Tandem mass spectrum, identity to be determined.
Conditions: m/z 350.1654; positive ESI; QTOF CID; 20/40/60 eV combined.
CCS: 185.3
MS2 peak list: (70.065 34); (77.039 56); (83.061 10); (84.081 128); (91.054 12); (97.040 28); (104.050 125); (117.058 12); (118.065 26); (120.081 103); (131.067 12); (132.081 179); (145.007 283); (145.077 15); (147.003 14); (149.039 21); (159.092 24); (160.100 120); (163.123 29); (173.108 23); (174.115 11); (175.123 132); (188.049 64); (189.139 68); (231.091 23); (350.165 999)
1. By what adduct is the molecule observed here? [M+H]+
2. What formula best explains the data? C16H23N5O2S
3. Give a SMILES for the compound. S(=O)(=O)(NCCN1CCN(c2ccccc2)CC1)c1cnn(C)c1
